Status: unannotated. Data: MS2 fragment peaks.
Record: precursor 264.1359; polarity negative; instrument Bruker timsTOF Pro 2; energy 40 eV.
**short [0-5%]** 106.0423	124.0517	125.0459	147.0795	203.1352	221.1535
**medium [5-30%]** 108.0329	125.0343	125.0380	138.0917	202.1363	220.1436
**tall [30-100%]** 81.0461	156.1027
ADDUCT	[M-H]-
FORMULA	C13H19N3O3
SMILES	Cc1nc(C(=O)N2CCCCC2CCC(=O)O)c[nH]1
